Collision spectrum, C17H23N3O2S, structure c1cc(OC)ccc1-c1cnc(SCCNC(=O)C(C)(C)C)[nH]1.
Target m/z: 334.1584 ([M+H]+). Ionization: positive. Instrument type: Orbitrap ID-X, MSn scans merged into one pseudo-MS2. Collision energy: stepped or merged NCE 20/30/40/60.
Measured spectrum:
MZ,abundance,assignment
41.039,5,C3H5+
44.049,20,C2H6N+
57.070,37,C4H9+
72.044,14,C3H6NO+
79.042,2,C5H5N+
98.060,5,C5H8NO+
104.049,5,
105.057,4,
113.083,2,C6H11NO+
128.107,100,C7H14NO+
133.052,8,
134.060,5,
148.076,6,
149.083,2,
159.055,3,C9H7N2O+
164.040,4,C8H8N2S+
174.079,3,C10H10N2O+
192.035,3,C9H8N2OS+
207.059,21,C10H11N2OS+
334.158,3,C17H24N3O2S+
